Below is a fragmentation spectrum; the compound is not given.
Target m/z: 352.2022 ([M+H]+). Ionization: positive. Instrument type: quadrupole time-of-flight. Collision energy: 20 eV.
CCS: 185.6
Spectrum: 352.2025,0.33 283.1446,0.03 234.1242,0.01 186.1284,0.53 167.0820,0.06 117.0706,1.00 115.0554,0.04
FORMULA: C21H25N3O2
SMILES: CC(=O)NCc1cc(OC2CCN(CC=Cc3ccccc3)C2)ccn1
